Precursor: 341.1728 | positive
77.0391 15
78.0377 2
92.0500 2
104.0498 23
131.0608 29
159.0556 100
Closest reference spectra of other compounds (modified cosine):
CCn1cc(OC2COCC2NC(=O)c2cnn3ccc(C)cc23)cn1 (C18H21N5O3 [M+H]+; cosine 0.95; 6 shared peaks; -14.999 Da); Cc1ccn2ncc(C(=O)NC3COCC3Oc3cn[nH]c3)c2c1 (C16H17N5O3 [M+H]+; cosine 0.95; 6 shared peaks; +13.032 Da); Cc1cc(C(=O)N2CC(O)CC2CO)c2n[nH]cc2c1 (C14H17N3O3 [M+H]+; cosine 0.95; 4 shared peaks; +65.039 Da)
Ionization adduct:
[M+H]+
Candidate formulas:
C17H20N6O2 (+2.2 ppm), C15H25N4O3P (-2.7 ppm), C19H26F2OS (-5.1 ppm), C16H24N2O6 (+6.1 ppm); 49 CHNOPSFCl formulas within 10 ppm
Predicted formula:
C17H20N6O2
Fragment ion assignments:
159.0556 C9H7N2O+, 131.0608 C8H7N2+
What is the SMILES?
COC1CN(C(=O)c2cnn3ccc(C)cc23)CC1c1cn(C)nn1
Identified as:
4-[(3S,4S)-4-methoxy-1-{5-methylpyrazolo[1,5-a]pyridine-3-carbonyl}pyrrolidin-3-yl]-1-methyl-1H-1,2,3-triazole
MS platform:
Bruker timsTOF Pro 2
CE:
60 eV
Collision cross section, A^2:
180.0
